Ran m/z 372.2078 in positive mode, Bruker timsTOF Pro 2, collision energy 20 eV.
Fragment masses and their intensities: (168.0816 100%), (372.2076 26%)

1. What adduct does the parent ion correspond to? [M+H]+
2. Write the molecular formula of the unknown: C24H25N3O
3. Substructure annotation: amide, secondary amine, benzene ring, pyridine, pyrrolidine
4. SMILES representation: O=C(c1ccccc1)N1CCC(CNC(c2ccccc2)c2ccccn2)C1
